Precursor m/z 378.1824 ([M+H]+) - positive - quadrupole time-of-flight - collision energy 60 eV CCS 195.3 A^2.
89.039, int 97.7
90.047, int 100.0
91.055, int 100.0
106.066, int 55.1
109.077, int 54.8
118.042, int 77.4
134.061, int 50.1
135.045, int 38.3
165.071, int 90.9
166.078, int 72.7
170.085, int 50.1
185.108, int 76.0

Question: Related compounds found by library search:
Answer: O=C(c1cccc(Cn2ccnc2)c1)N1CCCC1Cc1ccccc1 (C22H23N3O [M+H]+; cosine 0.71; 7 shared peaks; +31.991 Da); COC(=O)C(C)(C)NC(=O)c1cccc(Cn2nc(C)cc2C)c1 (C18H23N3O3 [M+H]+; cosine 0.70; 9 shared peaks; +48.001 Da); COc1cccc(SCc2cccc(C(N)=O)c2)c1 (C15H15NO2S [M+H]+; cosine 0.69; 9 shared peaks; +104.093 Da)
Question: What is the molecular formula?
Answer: C22H23N3O3
Question: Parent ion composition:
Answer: C22H24N3O3+
Question: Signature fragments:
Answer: 91.055 = benzyl/tropylium
Question: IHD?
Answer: 13
Question: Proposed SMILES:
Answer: Cc1cc(C)n(Cc2cccc(C(=O)NC(Cc3ccccc3)C(=O)O)c2)n1
